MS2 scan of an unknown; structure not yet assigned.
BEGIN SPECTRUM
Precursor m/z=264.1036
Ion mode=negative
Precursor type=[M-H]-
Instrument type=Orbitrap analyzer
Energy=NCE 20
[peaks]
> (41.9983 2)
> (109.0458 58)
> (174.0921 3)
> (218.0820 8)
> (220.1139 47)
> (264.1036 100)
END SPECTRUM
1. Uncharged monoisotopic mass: 265.1114
2. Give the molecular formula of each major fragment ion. 220.1139 C13H15FNO-; 218.0820 C12H12NO3-; 174.0921 C11H12NO-; 109.0458 C7H6F-
3. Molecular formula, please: C14H16FNO3
4. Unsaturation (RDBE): 7
5. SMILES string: Cc1ccc(C(=O)N2CCC(C)(C(=O)O)C2)c(F)c1
